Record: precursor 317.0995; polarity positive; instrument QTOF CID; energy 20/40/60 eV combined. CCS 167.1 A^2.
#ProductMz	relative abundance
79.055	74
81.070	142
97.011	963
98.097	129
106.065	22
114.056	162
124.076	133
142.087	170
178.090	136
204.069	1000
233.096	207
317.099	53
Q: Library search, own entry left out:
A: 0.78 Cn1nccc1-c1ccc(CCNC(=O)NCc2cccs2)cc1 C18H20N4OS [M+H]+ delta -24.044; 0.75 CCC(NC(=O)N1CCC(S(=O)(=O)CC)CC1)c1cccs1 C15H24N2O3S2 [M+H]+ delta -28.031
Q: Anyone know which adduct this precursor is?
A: [M+H]+
Q: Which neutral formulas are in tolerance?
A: C13H20N2O3S2 (+2.2 ppm), C14H13FN6S (+5.0 ppm), C11H17FN6S2 (-5.7 ppm), C13H15ClF2N4O (+6.3 ppm); 63 CHNOPSFCl formulas within 10 ppm
Q: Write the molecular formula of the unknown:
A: C13H20N2O3S2
Q: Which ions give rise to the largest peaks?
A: 233.096 C9H17N2O3S+, 204.069 C8H14NO3S+, 178.090 C7H16NO2S+, 97.011 C5H5S+, 81.070 C6H9+
Q: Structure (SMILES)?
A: CS(=O)(=O)C1CCCN(C(=O)NCc2cccs2)CC1
